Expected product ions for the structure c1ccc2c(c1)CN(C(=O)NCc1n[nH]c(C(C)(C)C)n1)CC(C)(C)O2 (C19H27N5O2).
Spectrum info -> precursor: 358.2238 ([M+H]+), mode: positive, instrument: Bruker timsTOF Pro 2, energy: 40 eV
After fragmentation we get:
107.0494 ... 100 C7H7O+ / 138.1032 ... 64 C7H12N3+ / 181.1094 ... 33 C8H13N4O+ / 72.0809 ... 12 C4H10N+ / 155.1299 ... 11 C7H15N4+ / 77.0386 ... 6 C6H5+ / 79.0544 ... 5 C6H7+ / 178.1233 ... 4 C11H16NO+ / 84.0810 ... 3 C5H10N+
Ion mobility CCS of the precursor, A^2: 188.3
